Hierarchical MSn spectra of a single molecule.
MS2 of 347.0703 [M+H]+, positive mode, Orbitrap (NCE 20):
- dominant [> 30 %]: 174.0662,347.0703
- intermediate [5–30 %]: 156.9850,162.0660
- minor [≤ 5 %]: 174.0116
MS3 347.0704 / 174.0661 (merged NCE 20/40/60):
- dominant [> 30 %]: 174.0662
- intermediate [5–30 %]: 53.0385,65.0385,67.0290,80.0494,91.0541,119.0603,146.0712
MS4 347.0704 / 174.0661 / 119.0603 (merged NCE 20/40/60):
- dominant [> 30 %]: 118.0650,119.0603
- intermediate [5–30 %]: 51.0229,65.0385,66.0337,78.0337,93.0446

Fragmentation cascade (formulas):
C16H13ClFN4O2+, minus C7H5ClFNO gives C9H8N3O+, minus C2HNO gives C7H7N2+
1. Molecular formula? C16H12ClFN4O2
2. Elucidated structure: O=C(c1cc(F)ccc1Cl)N1CCc2nc3cc[nH]n3c(=O)c2C1
